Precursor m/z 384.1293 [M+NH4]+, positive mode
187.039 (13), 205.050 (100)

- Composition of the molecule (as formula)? C17H18O9
- Top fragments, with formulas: 205.050 C11H9O4+; 187.039 C11H7O3+
- Can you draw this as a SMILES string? O=C(O)C=Cc1ccc2occc2c1OC1OC(CO)C(O)C(O)C1O
- MS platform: Orbitrap ID-X
- CE: NCE 15
